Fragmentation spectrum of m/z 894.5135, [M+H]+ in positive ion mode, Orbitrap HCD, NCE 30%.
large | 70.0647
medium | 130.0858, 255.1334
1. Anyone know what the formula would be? C50H67N7O8
2. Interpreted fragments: 255.1334 C12H19N2O4+; 130.0858 C6H12NO2+; 70.0647 C4H8N+
3. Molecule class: Carboxylic acids and derivatives / Amino acids, peptides, and analogues
4. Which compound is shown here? Ombitasvir
5. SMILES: COC(=O)NC(C(=O)N1CCCC1C(=O)Nc1ccc(C2CCC(c3ccc(NC(=O)C4CCCN4C(=O)C(NC(=O)OC)C(C)C)cc3)N2c2ccc(C(C)(C)C)cc2)cc1)C(C)C
